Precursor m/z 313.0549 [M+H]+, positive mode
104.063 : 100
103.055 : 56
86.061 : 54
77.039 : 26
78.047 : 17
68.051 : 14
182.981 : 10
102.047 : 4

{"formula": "C13H17BrN2O2", "smiles": "C1C(O)CNC1C(=O)NC(C)c1ccccc1Br", "instrument": "Bruker timsTOF Pro 2", "collision_energy": "60 eV", "ccs": "163.8"}
